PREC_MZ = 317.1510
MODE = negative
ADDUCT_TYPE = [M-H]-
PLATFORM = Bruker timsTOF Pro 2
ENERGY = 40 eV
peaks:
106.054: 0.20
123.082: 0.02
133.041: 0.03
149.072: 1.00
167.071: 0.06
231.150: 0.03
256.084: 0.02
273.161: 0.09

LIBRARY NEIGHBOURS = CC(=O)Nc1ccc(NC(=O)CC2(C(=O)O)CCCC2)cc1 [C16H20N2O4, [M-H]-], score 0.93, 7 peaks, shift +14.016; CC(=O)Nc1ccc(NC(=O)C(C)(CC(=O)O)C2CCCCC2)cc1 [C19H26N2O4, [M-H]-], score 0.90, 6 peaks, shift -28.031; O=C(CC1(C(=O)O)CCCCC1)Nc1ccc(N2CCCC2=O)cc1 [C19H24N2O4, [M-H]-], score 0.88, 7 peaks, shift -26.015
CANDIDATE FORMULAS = C17H22N2O4 (+1.0 ppm), C14H23FN2O5 (-2.6 ppm), C11H23N6O3P (+4.2 ppm), C10H19FN8O3 (+5.9 ppm); 33 CHNOPSFCl formulas within 10 ppm
FORMULA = C17H22N2O4
FRAGMENTS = 273.161 C16H21N2O2-; 149.072 C8H9N2O-; 106.054 C6H6N2-
RDBE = 8
GROUPS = carboxylic acid; amide; benzene ring
SMILES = CC(=O)Nc1ccc(NC(=O)CC2(C(=O)O)CCCCC2)cc1
